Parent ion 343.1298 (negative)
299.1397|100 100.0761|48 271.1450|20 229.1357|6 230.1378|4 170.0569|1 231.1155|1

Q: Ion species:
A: [M-H]-
Q: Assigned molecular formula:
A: C18H20N2O5
Q: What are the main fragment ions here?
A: 299.1397 C17H19N2O3-, 271.1450 C16H19N2O2-, 100.0761 C5H10NO-
Q: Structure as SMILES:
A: N(C(=O)c1cc(C(=O)O)co1)c1ccc(CN(C(C)=O)C(C)C)cc1
Q: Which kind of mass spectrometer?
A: Bruker timsTOF Pro 2
Q: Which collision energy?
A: 20/40/60 eV combined
Q: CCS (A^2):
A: 210.6
